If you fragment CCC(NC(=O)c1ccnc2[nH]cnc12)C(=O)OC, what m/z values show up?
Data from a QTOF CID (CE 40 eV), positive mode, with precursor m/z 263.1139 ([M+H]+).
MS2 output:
91.030   3 | 118.040   90 C6H4N3+ | 145.051   36 C7H5N4+ | 146.035   100 C7H4N3O+ | 164.046   7 | 175.098   5 C9H11N4+ | 185.082   34 C10H9N4+ | 203.093   11 C10H11N4O+
Ion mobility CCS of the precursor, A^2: 161.9
